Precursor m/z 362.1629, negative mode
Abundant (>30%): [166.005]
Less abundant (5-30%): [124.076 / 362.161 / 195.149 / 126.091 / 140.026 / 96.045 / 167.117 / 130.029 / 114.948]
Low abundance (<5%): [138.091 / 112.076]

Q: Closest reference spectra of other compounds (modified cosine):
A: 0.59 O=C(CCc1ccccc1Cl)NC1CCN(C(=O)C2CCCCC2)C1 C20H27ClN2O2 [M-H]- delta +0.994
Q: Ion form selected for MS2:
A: [M-H]-
Q: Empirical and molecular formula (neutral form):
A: C19H26ClN3O2
Q: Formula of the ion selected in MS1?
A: C19H25ClN3O2-
Q: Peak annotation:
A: 195.149 C11H19N2O-, 167.117 C9H15N2O-, 166.005 C8H5ClNO-, 138.091 C8H12NO-, 130.029 C8H4NO-, 126.091 C7H12NO-, 124.076 C7H10NO-, 96.045 C5H6NO-
Q: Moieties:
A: amide; urea; benzene ring; piperidine; pyrrolidine; aryl chloride
Q: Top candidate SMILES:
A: C(C(=O)N1CCCC1)C1CCN(C(=O)Nc2cc(Cl)ccc2C)CC1
Q: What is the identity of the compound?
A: N-(5-CHLORO-2-METHYLPHENYL)-4-[2-OXO-2-(PYRROLIDIN-1-YL)ETHYL]PIPERIDINE-1-CARBOXAMIDE
Q: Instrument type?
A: Orbitrap ID-X
Q: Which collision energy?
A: NCE 45
